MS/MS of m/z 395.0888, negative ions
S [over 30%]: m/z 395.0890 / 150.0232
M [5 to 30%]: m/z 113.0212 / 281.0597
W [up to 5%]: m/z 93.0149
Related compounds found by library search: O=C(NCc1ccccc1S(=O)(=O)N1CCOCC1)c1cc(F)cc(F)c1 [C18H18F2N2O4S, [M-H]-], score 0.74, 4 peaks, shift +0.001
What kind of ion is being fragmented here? [M-H]-
Formulas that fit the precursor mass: C14H21ClF4O6 (-0.5 ppm), C20H16N2O7 (+0.8 ppm), C18H18F2N2O4S (+1.4 ppm), C14H25N2O5PS2 (+4.6 ppm), C16H18FN4O5P (-9.6 ppm); 206 CHNOPSFCl formulas within 10 ppm
Suggest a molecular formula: C18H18F2N2O4S
Propose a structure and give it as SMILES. O=C(NCc1ccccc1S(=O)(=O)N1CCOCC1)c1cc(F)ccc1F
MS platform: Bruker timsTOF Pro 2
Collision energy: 20 eV
Collision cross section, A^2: 184.8
